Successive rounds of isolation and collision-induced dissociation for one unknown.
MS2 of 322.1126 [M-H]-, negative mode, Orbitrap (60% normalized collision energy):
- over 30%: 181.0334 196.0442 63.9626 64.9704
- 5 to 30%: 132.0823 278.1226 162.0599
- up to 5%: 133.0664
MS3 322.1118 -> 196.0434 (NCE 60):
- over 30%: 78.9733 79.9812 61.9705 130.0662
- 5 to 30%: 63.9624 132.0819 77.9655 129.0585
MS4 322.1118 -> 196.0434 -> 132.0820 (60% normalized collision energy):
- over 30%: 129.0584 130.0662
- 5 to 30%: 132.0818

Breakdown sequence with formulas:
C16H20NO4S- -(C7H10O2)-> C9H10NO2S-
{"formula": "C16H21NO4S", "name": "2-[1-(2,3-dihydro-1H-indene-5-sulfonyl)piperidin-2-yl]acetic acid", "smiles": "c12ccc(S(=O)(=O)N3CCCCC3CC(=O)O)cc1CCC2"}
